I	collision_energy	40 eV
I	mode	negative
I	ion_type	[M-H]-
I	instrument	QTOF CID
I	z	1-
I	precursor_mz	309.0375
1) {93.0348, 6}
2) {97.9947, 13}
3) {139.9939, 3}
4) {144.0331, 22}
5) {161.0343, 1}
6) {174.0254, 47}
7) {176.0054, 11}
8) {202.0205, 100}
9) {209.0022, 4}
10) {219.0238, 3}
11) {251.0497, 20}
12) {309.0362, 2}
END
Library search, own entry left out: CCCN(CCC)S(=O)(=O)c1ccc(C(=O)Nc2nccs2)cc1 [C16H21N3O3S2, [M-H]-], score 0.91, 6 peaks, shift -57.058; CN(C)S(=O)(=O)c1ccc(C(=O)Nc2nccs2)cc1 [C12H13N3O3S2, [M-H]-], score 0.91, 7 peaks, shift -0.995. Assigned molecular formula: C13H14N2O3S2. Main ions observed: 202.0205 C10H6N2OS-; 97.9947 C3H2N2S-. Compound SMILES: CC(C)S(=O)(=O)c1ccc(C(=O)Nc2nccs2)cc1. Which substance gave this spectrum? 4-(propane-2-sulfonyl)-N-(1,3-thiazol-2-yl)benzamide.
